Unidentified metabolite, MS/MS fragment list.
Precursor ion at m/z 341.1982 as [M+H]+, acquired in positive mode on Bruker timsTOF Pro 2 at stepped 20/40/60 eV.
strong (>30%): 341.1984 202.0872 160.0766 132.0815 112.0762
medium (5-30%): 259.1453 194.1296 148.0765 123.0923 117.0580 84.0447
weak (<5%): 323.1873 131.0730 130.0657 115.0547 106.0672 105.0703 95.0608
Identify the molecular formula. C19H24N4O2. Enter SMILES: Cc1cnn(CCCNC(=O)CCN2C(=O)CCc3ccccc32)c1.
